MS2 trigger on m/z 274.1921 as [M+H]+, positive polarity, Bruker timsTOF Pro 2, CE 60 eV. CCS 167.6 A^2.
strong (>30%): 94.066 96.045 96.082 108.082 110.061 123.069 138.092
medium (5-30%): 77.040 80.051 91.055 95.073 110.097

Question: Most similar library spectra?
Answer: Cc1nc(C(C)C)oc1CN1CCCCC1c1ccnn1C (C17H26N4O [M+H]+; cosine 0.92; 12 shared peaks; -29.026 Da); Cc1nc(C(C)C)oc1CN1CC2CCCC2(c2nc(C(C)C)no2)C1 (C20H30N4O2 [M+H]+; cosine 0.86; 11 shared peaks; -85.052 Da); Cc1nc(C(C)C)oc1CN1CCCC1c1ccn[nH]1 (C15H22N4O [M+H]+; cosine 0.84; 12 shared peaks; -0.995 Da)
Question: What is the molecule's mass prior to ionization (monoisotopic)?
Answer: 273.1841
Question: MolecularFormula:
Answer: C16H23N3O
Question: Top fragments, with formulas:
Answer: 138.092 C8H12NO+; 110.061 C6H8NO+; 108.082 C7H10N+; 96.045 C5H6NO+; 94.066 C6H8N+
Question: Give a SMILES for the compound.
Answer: Cc1nc(C(C)C)oc1CN1CCCC1c1ccc[nH]1
